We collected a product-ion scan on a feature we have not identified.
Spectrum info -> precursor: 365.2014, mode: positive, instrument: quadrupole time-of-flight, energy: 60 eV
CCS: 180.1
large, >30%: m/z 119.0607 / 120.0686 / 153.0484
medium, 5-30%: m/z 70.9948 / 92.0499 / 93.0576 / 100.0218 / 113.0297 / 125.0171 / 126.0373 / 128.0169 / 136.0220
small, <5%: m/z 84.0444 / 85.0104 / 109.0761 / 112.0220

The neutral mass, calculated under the [M+H]+ assumption, is 365.2014 - 1.0073 = 364.1941 Da.
46 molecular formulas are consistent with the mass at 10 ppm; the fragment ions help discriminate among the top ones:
C15H29FN4O3S -0.9 ppm, 85%
C18H28N4O2S +2.3 ppm, 99%
C16H33N2O3PS -2.3 ppm, 85%
C11H25FN10OS +6.5 ppm, 99%
C13H26F2N8S -7.7 ppm, 88%
Rather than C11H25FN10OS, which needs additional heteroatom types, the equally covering C18H28N4O2S is selected (+2.3 ppm, RDBE 7).
Product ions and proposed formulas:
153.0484 C7H9N2S+, loss of C11H20N2O2
136.0220 C7H6NS+, loss of C11H23N3O2
125.0171 C5H5N2S+, loss of C13H24N2O2
120.0686 C7H8N2+, loss of C11H21N2O2S
100.0218 C4H6NS+, loss of C14H23N3O2
93.0576 C6H7N+, loss of C12H22N3O2S
92.0499 C6H6N+, loss of C12H23N3O2S
Fragment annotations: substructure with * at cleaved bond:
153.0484 *Cc1csc(N(*)C2CC2)n1
100.0218 *Cc1csc(*)n1
Compound: N-[4-({[(2S,3R)-2-tert-butyl-6-oxopiperidin-3-yl]amino}methyl)-1,3-thiazol-2-yl]-N-cyclopropylacetamide. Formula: C18H28N4O2S. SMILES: CC(=O)N(c1nc(CNC2CCC(=O)NC2C(C)(C)C)cs1)C1CC1.
